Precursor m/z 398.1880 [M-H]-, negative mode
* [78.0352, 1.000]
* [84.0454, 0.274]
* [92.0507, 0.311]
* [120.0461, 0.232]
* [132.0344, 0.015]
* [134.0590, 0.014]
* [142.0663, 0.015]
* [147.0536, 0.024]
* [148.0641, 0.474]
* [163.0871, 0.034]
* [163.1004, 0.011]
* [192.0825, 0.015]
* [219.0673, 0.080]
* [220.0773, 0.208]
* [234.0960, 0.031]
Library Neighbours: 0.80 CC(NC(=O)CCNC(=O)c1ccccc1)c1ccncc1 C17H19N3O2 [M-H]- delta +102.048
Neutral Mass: 399.1947
Formula: C25H25N3O2
Precursor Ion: C25H24N3O2-
Smiles: COc1ccc(-c2[nH]c3ccccc3c2CCC(=O)NC(C)c2ccncc2)cc1
Instrument: Bruker timsTOF Pro 2
Collision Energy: 60 eV
Ccs: 197.2
